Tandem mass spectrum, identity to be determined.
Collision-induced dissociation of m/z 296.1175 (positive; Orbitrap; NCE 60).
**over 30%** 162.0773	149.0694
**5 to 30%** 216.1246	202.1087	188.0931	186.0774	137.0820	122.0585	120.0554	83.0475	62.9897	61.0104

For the [M+H]+ case the neutral comes to 296.1175 - 1.0073 = 295.1102 Da.
Even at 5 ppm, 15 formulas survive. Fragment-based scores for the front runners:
C12H17N5O2S -0.2 ppm, 92%
C10H11F2N9 -1.1 ppm, 80%
C7H12F3N9O -5.0 ppm, 51%
C12H17N5O2S explains m/z 61.0104 as C2H5S+, a fragment for which C10H11F2N9 has no subformula.
C12H17N5O2S is favoured by the fragmentation data (-0.2 ppm; RDBE 7).
Taking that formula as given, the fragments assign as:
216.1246 C11H14N5+, loss of CH4O2S
188.0931 C9H10N5+, loss of C3H8O2S
186.0774 C9H8N5+, loss of C3H10O2S
162.0773 C7H8N5+, loss of C5H10O2S
149.0694 C6H7N5+, loss of C6H11O2S
62.9897 CH3OS+, loss of C11H15N5O
61.0104 C2H5S+, loss of C10H13N5O2
Final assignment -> 3-methanesulfonyl-1-{5-propyl-[1,2,4]triazolo[1,5-a]pyrimidin-7-yl}azetidine, C12H17N5O2S, O=S(C)(=O)C1CN(c2cc(CCC)nc3ncnn23)C1
